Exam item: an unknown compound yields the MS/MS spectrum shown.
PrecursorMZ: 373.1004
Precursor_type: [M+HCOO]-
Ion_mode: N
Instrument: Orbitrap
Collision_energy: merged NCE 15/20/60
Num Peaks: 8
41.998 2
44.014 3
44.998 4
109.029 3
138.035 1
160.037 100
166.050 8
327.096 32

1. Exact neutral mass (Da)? 328.1035
2. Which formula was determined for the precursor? C16H16F3N2O5-
3. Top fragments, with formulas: 327.096 C15H14F3N2O3-, 166.050 C8H8NO3-, 160.037 C7H5F3N-, 109.029 C6H5O2-, 44.014 CH2NO-
4. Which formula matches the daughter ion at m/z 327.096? C15H14F3N2O3-
5. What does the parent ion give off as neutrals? CH2O2 (formic acid from the adduct) to 327.096
6. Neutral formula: C15H15F3N2O3
7. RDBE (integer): 8
8. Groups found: alcohol; urea; benzene ring; furan; trifluoromethyl
9. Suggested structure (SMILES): O=C(NCCC(O)c1ccco1)Nc1ccc(C(F)(F)F)cc1
